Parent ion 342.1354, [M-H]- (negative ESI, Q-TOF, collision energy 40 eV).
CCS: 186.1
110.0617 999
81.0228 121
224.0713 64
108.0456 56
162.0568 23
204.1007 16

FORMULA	C19H21NO5
FRAGMENTS	224.0713 C14H10NO2-; 110.0617 C6H8NO-; 81.0228 C4H3NO-
SMILES	Cc1oc(CNC(=O)C2CCCOC2c2ccccc2)cc1C(=O)O
NAME	2-methyl-5-{[(2-phenyloxan-3-yl)formamido]methyl}furan-3-carboxylic acid
